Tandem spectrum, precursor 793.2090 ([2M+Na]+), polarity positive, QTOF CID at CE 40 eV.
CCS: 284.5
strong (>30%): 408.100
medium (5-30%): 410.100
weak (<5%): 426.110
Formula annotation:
C19H19N3O4S
IHD?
12
